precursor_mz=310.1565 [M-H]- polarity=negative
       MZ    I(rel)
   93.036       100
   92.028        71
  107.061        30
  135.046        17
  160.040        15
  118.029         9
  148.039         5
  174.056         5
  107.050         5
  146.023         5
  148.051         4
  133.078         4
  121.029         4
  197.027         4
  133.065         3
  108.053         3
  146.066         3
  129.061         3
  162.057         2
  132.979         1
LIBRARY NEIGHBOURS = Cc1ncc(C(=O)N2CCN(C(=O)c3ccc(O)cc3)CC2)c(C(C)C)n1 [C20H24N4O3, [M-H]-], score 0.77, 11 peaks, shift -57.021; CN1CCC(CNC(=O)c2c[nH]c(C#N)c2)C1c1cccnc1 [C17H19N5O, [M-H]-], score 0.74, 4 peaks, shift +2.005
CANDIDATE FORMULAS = C18H21N3O2 (+1.3 ppm), C8H22FN9OS (-4.6 ppm), C14H17N9 (+9.9 ppm); 26 CHNOPSFCl formulas within 10 ppm
FORMULA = C18H21N3O2
SMILES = Cc1cccc(N2CCN(C(=O)c3cccc(O)c3)C(C)C2)n1
INSTRUMENT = Bruker timsTOF Pro 2
COLLISION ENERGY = 60 eV
CCS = 187.1
